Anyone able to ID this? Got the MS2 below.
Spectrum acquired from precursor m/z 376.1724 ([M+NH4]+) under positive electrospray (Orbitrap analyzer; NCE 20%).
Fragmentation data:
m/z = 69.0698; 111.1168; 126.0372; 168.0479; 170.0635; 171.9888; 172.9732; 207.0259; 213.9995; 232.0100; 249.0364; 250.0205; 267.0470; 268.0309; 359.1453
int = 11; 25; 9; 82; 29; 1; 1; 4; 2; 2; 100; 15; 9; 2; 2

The [M+NH4]+ assignment implies a neutral mass of 376.1724 - 18.0338 = 358.1386 Da.
There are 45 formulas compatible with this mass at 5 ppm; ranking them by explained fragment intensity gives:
C16H26N2O3S2 +0.3 ppm, 91%
C14H20F2N6OS -0.5 ppm, 90%
C24H22OS -1.6 ppm, 88%
No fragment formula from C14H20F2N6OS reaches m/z 171.9888, yet C16H26N2O3S2 explains it as C6H6NOS2+.
Taking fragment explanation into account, C16H26N2O3S2 ranks highest (+0.3 ppm; RDBE 5).
Product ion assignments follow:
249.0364 C8H13N2O3S2+, loss of C8H17N
207.0259 C6H11N2O2S2+, loss of C10H19NO
170.0635 C8H12NOS+, loss of C8H18N2O2S
168.0479 C8H10NOS+, loss of C8H20N2O2S
126.0372 C6H8NS+, loss of C10H22N2O3S
111.1168 C8H15+, loss of C8H15N3O3S2
69.0698 C5H9+, loss of C11H21N3O3S2
Fragment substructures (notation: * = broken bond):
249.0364 *NS(=O)(=O)c1ccc(CCNC(C)=O)s1
207.0259 *NCCc1ccc(S(=O)(=O)N*)s1
170.0635 *c1ccc(CCNC(C)=O)s1
168.0479 *c1ccc(CCNC(C)=O)s1
The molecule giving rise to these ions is C(CNC(C)=O)c1ccc(S(=O)(=O)NC2CCCCCCC2)s1 (C16H26N2O3S2).
